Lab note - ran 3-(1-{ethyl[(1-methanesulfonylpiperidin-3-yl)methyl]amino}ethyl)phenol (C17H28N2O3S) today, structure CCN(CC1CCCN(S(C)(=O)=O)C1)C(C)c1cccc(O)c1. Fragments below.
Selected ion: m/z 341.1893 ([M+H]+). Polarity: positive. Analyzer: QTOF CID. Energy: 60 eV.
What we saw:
m/z 77.039 (1.00) [C6H5+] 82.066 (0.09) [C5H8N+] 91.055 (0.67) [C7H7+] 93.071 (0.43) [C7H9+] 96.081 (0.08) [C6H10N+] 97.089 (0.04) [C6H11N+] 98.097 (0.17) [C6H12N+] 102.047 (0.03) [C8H6+] 103.055 (0.95) [C8H7+] 121.065 (0.82) [C8H9O+] 122.027 (0.31) [C3H8NO2S+] 176.075 (0.04) [C7H14NO2S+].
CCS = 176.3
